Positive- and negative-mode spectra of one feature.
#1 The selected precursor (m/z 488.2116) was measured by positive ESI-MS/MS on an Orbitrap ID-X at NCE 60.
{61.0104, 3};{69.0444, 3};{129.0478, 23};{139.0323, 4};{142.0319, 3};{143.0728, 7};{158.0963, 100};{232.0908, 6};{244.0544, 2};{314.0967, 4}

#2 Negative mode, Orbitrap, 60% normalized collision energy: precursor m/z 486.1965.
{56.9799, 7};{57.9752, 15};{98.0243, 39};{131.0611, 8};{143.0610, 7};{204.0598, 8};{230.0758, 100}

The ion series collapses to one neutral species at 487.2043 from 488.2116 as [M+H]+; 487.2038 from 486.1965 as [M-H]-.
Neutral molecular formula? C27H29N5O2S. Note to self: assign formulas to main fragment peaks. from the [M+H]+ precursor, 232.0908 C12H14N3S+; 158.0963 C11H12N+; 143.0728 C10H9N+; 139.0323 C6H7N2S+; 129.0478 C5H9N2S+. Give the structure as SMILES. c12c(C)nn(-c3ccccc3)c1SCCN2C(=O)CCC(=O)NCCc1c[nH]c2ccc(C)cc12.
